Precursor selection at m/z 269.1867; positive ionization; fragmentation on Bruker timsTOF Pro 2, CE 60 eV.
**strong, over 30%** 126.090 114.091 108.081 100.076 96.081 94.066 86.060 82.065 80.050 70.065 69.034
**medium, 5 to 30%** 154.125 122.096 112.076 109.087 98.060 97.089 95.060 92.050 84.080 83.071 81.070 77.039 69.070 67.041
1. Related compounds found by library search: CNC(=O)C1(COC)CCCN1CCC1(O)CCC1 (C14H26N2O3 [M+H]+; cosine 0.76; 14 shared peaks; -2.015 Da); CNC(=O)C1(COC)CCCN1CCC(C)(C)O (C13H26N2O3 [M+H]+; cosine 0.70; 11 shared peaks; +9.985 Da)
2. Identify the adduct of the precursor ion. [M+H]+
3. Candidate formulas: C14H24N2O3 (+2.7 ppm), C9H25ClN6O (+5.9 ppm), C8H25N6O2P (+6.6 ppm); 10 CHNOPSFCl formulas within 10 ppm
4. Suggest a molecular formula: C14H24N2O3
5. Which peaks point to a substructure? 100.076 = methylene-morpholinium, 70.065 = pyrrolinium (proline/pyrrolidine immonium)
6. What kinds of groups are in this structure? amide, tertiary amine, morpholine, pyrrolidine
7. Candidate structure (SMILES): CC1C(N2CCOCC2)CCN1C(=O)C1(C)COC1
